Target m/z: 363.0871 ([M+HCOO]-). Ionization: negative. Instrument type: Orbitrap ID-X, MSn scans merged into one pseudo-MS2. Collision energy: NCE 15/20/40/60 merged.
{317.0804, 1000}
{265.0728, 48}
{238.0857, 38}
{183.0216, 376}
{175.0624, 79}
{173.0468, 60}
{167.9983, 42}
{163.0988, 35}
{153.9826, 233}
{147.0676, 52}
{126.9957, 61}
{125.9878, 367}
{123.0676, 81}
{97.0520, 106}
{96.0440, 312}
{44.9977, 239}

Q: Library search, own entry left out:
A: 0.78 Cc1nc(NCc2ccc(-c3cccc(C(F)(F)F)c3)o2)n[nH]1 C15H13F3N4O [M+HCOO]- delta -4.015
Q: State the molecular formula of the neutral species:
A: C15H15ClN4O2
Q: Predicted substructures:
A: methoxy, benzene ring, furan, aryl chloride
Q: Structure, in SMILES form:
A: COc1ccc(-c2ccc(CNc3n[nH]c(C)n3)o2)cc1Cl
